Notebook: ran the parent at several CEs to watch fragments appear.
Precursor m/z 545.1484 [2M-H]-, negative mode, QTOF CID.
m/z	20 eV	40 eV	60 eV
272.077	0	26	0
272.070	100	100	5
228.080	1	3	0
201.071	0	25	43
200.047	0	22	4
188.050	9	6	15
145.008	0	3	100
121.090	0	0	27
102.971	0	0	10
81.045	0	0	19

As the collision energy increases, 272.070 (C10H14N3O4S-) gives way to 145.008 (C4H5N2O2S-) as the dominant ion.
1. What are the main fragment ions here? 272.070 C10H14N3O4S-; 188.050 C6H10N3O2S-; 145.008 C4H5N2O2S-; 81.045 C4H5N2-
2. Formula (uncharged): C10H15N3O4S
3. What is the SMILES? S(=O)(=O)(c1cnn(C)c1)N(CC)C1(C(=O)O)CC1
